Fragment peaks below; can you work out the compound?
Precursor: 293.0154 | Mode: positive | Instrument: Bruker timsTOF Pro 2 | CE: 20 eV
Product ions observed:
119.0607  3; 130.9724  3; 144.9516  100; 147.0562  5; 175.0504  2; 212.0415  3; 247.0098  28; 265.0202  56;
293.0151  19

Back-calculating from [M+H]+, 293.0154 - 1.0073 yields a neutral mass of 292.0081 Da.
Formula: C13H9ClN2O2S, +2.7 ppm, RDBE 10 (one of 68 candidates at 10 ppm).
Fragment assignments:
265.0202 C12H10ClN2OS+, loss of carbon monoxide (CO)
247.0098 C12H8ClN2S+, loss of CH2O2
147.0562 C8H7N2O+, loss of C5H3ClOS
144.9516 C5H2ClOS+, loss of C8H8N2O
119.0607 C7H7N2+, loss of C6H3ClO2S
Substructures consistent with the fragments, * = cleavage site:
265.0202 *CN(C(=O)c1sccc1Cl)c1ccccc1N*
147.0562 *N1CC(=O)Nc2ccccc21
144.9516 *C(=O)c1sccc1Cl
The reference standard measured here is 4-(3-chlorothiophene-2-carbonyl)-1,2,3,4-tetrahydroquinoxalin-2-one, C13H9ClN2O2S, O=C1CN(C(=O)c2sccc2Cl)c2ccccc2N1.
